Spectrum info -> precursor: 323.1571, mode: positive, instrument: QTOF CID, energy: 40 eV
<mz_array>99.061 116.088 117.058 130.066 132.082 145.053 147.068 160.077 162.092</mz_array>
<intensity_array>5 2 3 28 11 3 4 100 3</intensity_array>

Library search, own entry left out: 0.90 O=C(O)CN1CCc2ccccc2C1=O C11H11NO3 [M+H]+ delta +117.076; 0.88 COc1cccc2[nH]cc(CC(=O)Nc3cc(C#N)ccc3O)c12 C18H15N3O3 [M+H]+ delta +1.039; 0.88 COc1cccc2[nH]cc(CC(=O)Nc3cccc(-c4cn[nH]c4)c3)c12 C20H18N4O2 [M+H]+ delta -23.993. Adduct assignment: [M+H]+. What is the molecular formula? C17H20F2N2O2. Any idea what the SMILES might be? COc1cccc2[nH]cc(CC(=O)NC3CCC(F)(F)CC3)c12.
